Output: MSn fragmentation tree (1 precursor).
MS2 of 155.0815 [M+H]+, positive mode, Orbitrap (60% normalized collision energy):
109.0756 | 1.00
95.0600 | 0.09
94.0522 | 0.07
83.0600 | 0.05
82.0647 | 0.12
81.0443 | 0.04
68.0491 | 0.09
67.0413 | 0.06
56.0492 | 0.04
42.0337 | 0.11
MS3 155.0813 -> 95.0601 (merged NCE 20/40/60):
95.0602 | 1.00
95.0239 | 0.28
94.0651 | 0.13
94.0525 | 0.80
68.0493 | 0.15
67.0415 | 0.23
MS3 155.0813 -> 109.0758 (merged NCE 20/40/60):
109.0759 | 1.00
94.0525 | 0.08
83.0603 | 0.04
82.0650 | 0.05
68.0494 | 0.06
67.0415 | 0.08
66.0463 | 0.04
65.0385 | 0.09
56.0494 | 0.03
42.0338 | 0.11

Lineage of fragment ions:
C7H11N2O2+ -(C2H4O2)-> C5H7N2+
C7H11N2O2+ -(CH2O2)-> C6H9N2+
FORMULA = C7H10N2O2
SMILES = CC(C(=O)O)c1ccnn1C
